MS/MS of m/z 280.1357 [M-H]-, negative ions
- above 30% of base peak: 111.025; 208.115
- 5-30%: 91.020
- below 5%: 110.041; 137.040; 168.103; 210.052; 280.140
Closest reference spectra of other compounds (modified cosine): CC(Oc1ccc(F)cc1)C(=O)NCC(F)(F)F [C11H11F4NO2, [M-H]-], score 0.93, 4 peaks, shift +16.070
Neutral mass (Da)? 281.1427
What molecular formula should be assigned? C15H20FNO3
Precursor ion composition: C15H19FNO3-
Q: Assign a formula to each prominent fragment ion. 208.115 C12H15FNO-; 111.025 C6H4FO-
Rings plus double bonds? 6
Output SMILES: CC(Oc1cccc(F)c1)C(=O)NC(C)C1CCOC1
Instrument: Bruker timsTOF Pro 2
CE: stepped 20/40/60 eV
Collision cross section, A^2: 165.1
